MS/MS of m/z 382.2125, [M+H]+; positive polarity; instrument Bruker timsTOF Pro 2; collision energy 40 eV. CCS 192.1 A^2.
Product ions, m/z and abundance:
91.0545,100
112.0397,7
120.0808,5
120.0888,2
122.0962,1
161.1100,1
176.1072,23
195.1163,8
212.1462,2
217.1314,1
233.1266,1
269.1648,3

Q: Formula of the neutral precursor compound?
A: C22H27N3O3
Q: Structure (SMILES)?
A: O=C(CNC(=O)C1CN(Cc2ccccc2)CCO1)NCCc1ccccc1
